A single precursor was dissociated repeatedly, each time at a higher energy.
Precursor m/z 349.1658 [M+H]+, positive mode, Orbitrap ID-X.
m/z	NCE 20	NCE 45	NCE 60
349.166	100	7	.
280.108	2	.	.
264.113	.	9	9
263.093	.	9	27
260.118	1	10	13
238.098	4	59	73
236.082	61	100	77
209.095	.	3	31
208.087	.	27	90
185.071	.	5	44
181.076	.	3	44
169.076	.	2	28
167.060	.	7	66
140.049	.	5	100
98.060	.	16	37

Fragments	263.093 C15H11N4O+; 238.098 C14H12N3O+; 236.082 C14H10N3O+; 208.087 C13H10N3+; 98.060 C5H8NO+
Formula	C20H20N4O2
Smiles	Cc1nn(-c2ccccc2)c2ncc(C(=O)N3CCOCC34CC4)cc12
